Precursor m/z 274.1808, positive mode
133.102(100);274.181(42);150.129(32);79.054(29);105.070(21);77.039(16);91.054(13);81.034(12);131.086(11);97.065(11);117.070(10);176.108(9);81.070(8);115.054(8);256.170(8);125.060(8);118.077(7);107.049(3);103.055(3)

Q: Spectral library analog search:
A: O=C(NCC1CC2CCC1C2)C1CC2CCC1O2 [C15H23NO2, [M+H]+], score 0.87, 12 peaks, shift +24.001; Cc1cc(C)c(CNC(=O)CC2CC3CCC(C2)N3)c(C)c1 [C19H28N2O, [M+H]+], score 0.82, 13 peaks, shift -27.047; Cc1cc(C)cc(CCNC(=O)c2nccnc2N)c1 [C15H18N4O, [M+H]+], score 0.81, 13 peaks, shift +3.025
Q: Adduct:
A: [M+H]+
Q: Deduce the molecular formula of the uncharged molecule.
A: C17H23NO2
Q: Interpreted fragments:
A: 150.129 C10H16N+, 133.102 C10H13+, 105.070 C8H9+, 79.054 C6H7+, 77.039 C6H5+
Q: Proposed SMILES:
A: Cc1cc(C)cc(CCNC(=O)C2CC3CCC2O3)c1
Q: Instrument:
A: Bruker timsTOF Pro 2
Q: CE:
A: 20/40/60 eV combined
Q: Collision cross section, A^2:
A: 166.6
